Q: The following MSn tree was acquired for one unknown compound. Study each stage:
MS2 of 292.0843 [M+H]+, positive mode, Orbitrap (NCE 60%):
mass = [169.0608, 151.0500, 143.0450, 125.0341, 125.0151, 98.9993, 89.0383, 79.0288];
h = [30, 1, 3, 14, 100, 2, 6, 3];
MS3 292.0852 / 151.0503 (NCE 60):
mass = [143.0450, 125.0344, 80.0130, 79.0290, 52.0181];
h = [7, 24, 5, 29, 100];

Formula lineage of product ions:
C14H15ClN3O2+, minus C7H8ClN gives C7H7N2O2+
Q: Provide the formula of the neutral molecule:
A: C14H14ClN3O2
Q: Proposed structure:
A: O=C(NCc1ccc(Cl)cc1)c1cn2c(n1)COCC2
